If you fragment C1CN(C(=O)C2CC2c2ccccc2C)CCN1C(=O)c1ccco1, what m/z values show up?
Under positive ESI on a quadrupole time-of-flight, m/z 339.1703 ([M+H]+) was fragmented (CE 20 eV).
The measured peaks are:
MZ  RelativeIntensity
131.086  13
138.056  5
141.071  7
144.058  5
159.081  100
181.098  74
339.171  10
